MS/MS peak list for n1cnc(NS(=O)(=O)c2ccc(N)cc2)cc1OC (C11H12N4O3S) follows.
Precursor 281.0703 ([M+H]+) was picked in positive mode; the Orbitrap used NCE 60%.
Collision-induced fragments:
strong (>30%): 65.0382 92.0490 [C6H6N+] 108.0440
medium (5-30%): 80.0490 85.0392 110.0596 126.0657 [C5H8N3O+] 146.0708
